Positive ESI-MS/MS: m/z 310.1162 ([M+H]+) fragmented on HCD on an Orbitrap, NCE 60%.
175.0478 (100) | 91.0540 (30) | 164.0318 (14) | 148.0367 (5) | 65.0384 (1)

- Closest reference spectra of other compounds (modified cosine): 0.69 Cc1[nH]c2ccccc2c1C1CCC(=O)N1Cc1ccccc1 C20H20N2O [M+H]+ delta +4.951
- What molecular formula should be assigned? C15H14F3N3O
- Can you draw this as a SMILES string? O=C(CNc1ccc(C(F)(F)F)cn1)NCc1ccccc1
